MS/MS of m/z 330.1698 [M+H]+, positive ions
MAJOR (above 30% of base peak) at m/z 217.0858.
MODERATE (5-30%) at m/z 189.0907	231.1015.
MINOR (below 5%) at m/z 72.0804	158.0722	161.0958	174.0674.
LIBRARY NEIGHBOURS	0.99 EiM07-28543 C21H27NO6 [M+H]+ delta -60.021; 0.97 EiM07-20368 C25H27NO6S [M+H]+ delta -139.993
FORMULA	C19H23NO4
GROUPS	amide, methoxy, benzene ring, pyrrolidine
NAME	EiM17-00338
SMILES	COc1ccc2c(C)c(CCC(=O)N3CCCC3)c(=O)oc2c1C
INSTRUMENT	Orbitrap ID-X
COLLISION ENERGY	60% (normalized)
